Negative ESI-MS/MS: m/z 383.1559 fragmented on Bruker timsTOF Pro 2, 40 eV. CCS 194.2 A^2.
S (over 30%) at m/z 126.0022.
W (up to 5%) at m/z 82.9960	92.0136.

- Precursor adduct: [M-H]-
- Theoretical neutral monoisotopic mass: 384.1620
- What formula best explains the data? C20H24N4O2S
- Fragmentation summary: 126.0022 C5H4NOS-, 82.9960 C4H3S-
- Deduced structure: NC(=O)c1ccc(C(=O)Nc2c(N3CCCC3)cccc2N2CCCC2)s1
